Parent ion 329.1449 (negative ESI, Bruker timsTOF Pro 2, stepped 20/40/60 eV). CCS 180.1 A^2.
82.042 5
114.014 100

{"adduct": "[M-H]-", "neutral_mass": "330.1514", "candidate_formulas": "C17H22N4OS (+2.3 ppm), C22H19FN2 (-3.2 ppm), C11H25Cl2FN6 (+6.1 ppm), C8H21F2N8O2P (+8.7 ppm); 45 CHNOPSFCl formulas within 10 ppm", "formula": "C17H22N4OS", "fragments": "114.014 C3H4N3S-; 82.042 C3H4N3-", "groups": "amide; thioether; benzene ring", "name": "N-(2,6-dimethyl-2,3-dihydro-1H-inden-1-yl)-3-[(5-methyl-4H-1,2,4-triazol-3-yl)sulfanyl]propanamide", "smiles": "c1(C)nnc(SCCC(=O)NC2c3cc(C)ccc3CC2C)[nH]1"}
